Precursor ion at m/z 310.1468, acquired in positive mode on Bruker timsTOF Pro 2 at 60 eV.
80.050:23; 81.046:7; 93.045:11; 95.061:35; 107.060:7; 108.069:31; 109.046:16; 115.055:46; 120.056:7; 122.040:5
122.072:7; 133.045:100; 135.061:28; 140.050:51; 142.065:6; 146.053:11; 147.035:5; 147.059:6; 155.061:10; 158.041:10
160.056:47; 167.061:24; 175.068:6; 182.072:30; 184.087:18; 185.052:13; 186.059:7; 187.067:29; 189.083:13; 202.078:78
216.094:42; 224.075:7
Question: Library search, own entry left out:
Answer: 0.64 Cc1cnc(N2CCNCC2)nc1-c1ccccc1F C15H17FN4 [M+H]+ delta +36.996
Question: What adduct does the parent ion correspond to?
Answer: [M+H]+
Question: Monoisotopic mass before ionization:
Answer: 309.1390
Question: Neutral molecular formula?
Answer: C17H16FN5
Question: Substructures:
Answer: benzene ring, pyrimidine, aryl fluoride
Question: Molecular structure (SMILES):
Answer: c1(-c2ccccc2F)nc(NCc2cc(C)ncn2)ncc1C
